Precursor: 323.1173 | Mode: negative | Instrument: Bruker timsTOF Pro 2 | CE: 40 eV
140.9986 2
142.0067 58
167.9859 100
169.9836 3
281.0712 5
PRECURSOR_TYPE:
[M-H]-
MolecularFormula:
C16H21ClN2O3
What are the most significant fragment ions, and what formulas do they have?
281.0712 C13H14ClN2O3-; 167.9859 C7H3ClNO2-; 142.0067 C6H5ClNO-
Annotated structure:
C1(=O)CCCC(C(=O)Nc2cccc(Cl)c2OC(C)C)N1C
